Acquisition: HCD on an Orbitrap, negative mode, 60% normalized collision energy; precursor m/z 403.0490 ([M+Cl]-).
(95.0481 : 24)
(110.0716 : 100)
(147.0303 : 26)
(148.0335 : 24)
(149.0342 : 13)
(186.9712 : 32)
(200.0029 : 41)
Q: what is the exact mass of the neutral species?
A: 368.0807
Q: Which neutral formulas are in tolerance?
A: C15H26ClO2PS2 (-1.2 ppm), C16H18Cl2N4O2 (-2.9 ppm), C15H14F6N2S (+3.8 ppm), C18H19F2O2PS (-4.2 ppm); 84 CHNOPSFCl formulas within 5 ppm
Q: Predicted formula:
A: C16H18Cl2N4O2
Q: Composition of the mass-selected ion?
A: C16H18Cl3N4O2-
Q: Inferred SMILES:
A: c1c(C)nn(C)c1NC(=O)N1CCOC(c2ccc(Cl)c(Cl)c2)C1
